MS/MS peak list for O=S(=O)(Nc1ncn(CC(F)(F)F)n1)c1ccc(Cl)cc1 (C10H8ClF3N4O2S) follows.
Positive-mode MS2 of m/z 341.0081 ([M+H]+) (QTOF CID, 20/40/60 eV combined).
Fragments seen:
strong (>30%): 275.031 341.009 [C10H9ClF3N4O2S+]
medium (5-30%): 83.011 [C2H2F3+] 97.051 [C3H5N4+] 111.000 166.047 240.062 322.998 [C10H7ClF3N4OS+]
weak (<5%): 111.017 142.989 174.962 [C6H4ClO2S+]
CCS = 169.7
